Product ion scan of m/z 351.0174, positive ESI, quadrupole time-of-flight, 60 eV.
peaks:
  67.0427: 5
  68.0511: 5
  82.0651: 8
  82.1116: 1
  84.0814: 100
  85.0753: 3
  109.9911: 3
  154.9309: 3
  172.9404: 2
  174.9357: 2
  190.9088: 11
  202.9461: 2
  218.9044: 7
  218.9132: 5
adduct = [M+H]+
precursor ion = C12H17BrFN2O2S+
diagnostic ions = 84.0814 = tetrahydropyridinium (piperidine type)
formula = C12H16BrFN2O2S
rdbe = 5
groups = secondary amine, sulfonamide, benzene ring, piperidine, aryl fluoride, aryl bromide
smiles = CN(C1CCNCC1)S(=O)(=O)c1cc(F)ccc1Br
